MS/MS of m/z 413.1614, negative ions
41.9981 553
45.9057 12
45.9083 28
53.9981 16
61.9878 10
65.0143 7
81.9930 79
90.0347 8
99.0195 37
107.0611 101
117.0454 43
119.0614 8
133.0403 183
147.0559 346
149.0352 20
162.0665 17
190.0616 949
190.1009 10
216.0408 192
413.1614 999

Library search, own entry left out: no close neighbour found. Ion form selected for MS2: [M-H]-. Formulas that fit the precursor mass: C21H26ClF3N2O (+0.2 ppm), C24H22N4O3 (-1.2 ppm), C11H21F3N10O4 (-3.0 ppm), C20H31Cl2F3O (-4.2 ppm), C14H28F5N2O4P (-4.8 ppm); 70 CHNOPSFCl formulas within 5 ppm. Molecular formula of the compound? C24H22N4O3. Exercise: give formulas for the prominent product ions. 216.0408 C10H6N3O3-, 190.0616 C9H8N3O2-, 147.0559 C8H7N2O-, 133.0403 C7H5N2O-, 41.9981 CNO-. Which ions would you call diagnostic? 41.9981 = cyanate. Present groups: imide, urea, benzene ring. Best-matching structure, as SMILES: Cc1ccc(-c2cccc(CNC(=O)Nc3cccc(N4C(=O)CNC4=O)c3)c2)cc1. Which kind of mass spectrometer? Orbitrap ID-X. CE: merged NCE 20/45/60.
